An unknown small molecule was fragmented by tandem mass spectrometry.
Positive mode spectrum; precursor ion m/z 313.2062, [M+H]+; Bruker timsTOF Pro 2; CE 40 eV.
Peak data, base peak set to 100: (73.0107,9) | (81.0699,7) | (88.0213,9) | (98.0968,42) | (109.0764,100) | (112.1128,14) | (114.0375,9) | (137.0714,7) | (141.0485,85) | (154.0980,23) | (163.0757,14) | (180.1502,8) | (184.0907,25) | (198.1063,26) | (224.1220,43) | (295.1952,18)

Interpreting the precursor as [M+H]+ gives M = 313.2062 - 1.0073, i.e. 312.1989 Da.
Neutral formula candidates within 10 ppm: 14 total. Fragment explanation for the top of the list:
C15H28N4OS +1.7 ppm, 95%
C17H29ClN2O +6.7 ppm, 46%
C16H29N2O2P +7.2 ppm, 46%
C15H25FN4O2 +8.9 ppm, 65%
m/z 141.0485 unexplained by C15H25FN4O2; explained by C15H28N4OS as C6H9N2S+.
Scoring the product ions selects C15H28N4OS (mass error +1.7 ppm, RDBE 4).
Fragment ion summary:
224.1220 C11H18N3S+, loss of C4H11NO
198.1063 C9H16N3S+, loss of C6H13NO
141.0485 C6H9N2S+, loss of C9H20N2O
109.0764 C6H9N2+, loss of C9H20N2OS
98.0968 C6H12N+, loss of C9H17N3OS
Parts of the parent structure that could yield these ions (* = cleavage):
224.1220 *CCN(CC(*)C)c1nc(C(C)(C)C)ns1
141.0485 *c1nc(C(C)(C)C)ns1
109.0764 *CN1CCN(*)CC1C
Final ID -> CC1CN(c2nc(C(C)(C)C)ns2)CCN1CC(C)(C)O | C15H28N4OS
